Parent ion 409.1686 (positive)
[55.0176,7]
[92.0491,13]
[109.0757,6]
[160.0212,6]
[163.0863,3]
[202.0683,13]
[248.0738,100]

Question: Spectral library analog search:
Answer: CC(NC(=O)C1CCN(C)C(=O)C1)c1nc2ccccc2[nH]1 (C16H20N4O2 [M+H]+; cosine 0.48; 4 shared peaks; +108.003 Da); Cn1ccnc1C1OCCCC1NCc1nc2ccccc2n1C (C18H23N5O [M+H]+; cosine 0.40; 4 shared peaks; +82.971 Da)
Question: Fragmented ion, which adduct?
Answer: [M+H]+
Question: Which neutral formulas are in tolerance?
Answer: C22H24N4O2S (-1.7 ppm), C19H30F2O3S2 (+2.2 ppm), C15H24N10S2 (-3.3 ppm); 76 CHNOPSFCl formulas within 5 ppm
Question: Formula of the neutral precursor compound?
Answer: C22H24N4O2S
Question: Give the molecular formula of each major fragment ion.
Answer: 202.0683 C12H12NS+; 160.0212 C9H6NS+; 109.0757 C6H9N2+; 92.0491 C6H6N+; 55.0176 C3H3O+
Question: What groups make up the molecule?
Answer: amide; benzene ring; pyridine; thiazole
Question: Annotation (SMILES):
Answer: CC(C)c1ccc(-c2nc(C(=O)NCCC(=O)NCc3cccnc3)cs2)cc1
Question: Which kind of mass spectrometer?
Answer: Orbitrap ID-X
Question: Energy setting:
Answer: NCE 60%
